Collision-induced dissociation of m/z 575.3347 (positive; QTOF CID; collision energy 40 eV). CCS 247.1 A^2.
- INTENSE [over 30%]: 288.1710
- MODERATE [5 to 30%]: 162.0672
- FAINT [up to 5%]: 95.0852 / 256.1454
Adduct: [2M+H]+
Suggest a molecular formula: C16H21N3O2
Identify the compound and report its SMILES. COCCC1(CNc2nc3ccccc3c(=O)[nH]2)CCC1
